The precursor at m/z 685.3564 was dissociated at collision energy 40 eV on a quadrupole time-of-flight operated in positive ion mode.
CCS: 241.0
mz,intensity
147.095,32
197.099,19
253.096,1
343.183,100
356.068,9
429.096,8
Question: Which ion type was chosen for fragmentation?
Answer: [2M+H]+
Question: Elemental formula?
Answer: C20H23FN2O2
Question: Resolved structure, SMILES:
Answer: CN(Cc1ccccc1OCc1ccccc1)C(=O)C1CC(F)CN1
